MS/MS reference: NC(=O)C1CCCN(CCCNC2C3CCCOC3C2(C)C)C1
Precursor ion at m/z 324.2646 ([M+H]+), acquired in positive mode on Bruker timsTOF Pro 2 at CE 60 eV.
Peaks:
# STRONG (30-100%)
84.082 98.061 141.103
# MEDIUM (5-30%)
69.070 77.039 79.055 83.049 91.055 93.071 95.087 96.081 97.066 112.077 124.077 124.113 169.134
# WEAK (0-5%)
70.065 139.113
